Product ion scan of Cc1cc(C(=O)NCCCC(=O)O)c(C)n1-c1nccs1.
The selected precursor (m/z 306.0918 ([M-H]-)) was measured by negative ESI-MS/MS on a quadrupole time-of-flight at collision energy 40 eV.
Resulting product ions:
high [over 30%]	83.992 [C3H2NS-] / 119.061 [C7H7N2-] / 162.026 [C8H6N2S-] / 177.049 [C9H9N2S-]
mid [5 to 30%]	97.996 / 99.002 / 131.062 [C8H7N2-] / 161.016 [C8H5N2S-]
Collision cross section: 180.8
